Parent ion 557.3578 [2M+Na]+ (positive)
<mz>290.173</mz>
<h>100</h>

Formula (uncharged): C15H25NO3
Which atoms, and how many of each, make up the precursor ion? C30H50N2NaO6+
Instrument: Bruker timsTOF Pro 2
Collision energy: 60 eV
CCS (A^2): 238.1
